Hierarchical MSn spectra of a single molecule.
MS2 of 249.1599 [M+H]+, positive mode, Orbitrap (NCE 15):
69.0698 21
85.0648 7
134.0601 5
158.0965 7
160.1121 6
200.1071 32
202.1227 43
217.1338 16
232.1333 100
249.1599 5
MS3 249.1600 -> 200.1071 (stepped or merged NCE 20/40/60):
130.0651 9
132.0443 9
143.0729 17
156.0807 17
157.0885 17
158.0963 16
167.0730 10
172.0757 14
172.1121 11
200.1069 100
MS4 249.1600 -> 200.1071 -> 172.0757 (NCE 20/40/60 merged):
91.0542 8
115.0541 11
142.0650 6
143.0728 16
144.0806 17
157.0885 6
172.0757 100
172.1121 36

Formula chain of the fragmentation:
C14H21N2O2+ -(CH7NO)-> C13H14NO+ -(C2H4)-> C11H10NO+
Provide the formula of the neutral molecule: C14H20N2O2
Predicted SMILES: COC1(CC(=O)Nc2cccc(CN)c2)CCC1
